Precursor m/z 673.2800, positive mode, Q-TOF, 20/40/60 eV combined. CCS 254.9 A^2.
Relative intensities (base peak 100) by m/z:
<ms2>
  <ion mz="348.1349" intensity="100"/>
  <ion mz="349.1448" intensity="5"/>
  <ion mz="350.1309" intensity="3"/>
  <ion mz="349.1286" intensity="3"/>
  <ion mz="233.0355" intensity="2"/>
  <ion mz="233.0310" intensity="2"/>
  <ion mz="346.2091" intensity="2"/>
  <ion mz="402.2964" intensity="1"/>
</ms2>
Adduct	[2M+Na]+
Formula	C15H23N3O3S
Smiles	CCNC(=O)c1cc(NC(=O)N2CCOCC2CC)c(C)s1
Name	3-ethyl-N-[5-(ethylcarbamoyl)-2-methylthiophen-3-yl]morpholine-4-carboxamide
